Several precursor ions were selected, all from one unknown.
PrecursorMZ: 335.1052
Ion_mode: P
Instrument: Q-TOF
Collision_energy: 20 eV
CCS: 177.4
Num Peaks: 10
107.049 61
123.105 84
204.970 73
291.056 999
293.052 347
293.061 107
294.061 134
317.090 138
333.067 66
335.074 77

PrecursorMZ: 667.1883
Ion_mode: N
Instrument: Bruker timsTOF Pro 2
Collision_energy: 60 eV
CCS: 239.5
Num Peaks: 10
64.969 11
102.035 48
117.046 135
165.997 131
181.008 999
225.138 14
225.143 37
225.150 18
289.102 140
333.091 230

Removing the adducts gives 334.0979 from 335.1052 as [M+H]+; 334.0978 from 667.1883 as [2M-H]-.
Formula	C16H18N2O4S
Fragments	from the [M+H]+ precursor, 291.056 C14H13NO4S+, 123.105 C8H13N+, 107.049 C7H7O+
Smiles	N#Cc1ccccc1S(=O)(=O)N1CCC(C2(C(=O)O)CC2)CC1
